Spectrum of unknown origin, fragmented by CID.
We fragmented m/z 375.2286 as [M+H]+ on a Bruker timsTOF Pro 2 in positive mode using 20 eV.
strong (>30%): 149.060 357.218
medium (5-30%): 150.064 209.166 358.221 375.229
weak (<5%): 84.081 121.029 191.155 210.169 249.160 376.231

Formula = C21H30N2O4
Smiles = CCOc1ccc(C(=O)N2CCC(NC(=O)CC3(O)CCCC3)CC2)cc1
